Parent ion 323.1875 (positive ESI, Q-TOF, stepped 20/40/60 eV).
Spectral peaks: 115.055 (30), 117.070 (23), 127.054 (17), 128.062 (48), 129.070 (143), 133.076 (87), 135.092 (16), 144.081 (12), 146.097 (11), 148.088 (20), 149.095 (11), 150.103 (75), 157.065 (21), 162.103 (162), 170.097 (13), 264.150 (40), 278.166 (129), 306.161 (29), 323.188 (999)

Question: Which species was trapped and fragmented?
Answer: [M+H]+
Question: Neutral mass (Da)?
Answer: 322.1794
Question: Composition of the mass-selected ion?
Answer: C19H23N4O+
Question: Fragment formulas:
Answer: 278.166 C18H20N3+, 264.150 C17H18N3+, 162.103 C9H12N3+, 150.103 C8H12N3+, 133.076 C8H9N2+, 129.070 C10H9+, 128.062 C10H8+
Question: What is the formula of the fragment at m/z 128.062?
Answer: C10H8+
Question: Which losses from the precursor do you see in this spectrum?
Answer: CH3NO (formamide (or NH3 + CO)) to 278.166
Question: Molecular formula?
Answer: C19H22N4O
Question: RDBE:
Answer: 11
Question: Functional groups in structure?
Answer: amide; aniline nitrogen; benzene ring; pyrimidine
Question: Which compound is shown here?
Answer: 2-[2-(2-cyclopropyl-6-methylpyrimidin-4-yl)-1,2,3,4-tetrahydroisoquinolin-5-yl]acetamide
Question: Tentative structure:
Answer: Cc1cc(N2CCc3c(CC(N)=O)cccc3C2)nc(C2CC2)n1
